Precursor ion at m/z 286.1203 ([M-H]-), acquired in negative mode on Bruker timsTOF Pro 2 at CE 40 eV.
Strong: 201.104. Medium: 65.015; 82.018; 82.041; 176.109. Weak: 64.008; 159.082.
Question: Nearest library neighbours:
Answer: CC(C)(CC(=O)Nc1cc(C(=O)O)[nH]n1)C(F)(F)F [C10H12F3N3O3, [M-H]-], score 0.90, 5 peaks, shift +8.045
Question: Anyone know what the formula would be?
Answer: C15H17N3O3
Question: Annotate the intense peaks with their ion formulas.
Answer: 176.109 C11H14NO-, 82.041 C3H4N3-, 65.015 C3HN2-
Question: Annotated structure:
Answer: Cc1ccccc1C(C)CC(=O)Nc1cc(C(=O)O)n[nH]1
Question: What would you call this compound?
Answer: 5-[3-(2-methylphenyl)butanamido]-1H-pyrazole-3-carboxylic acid
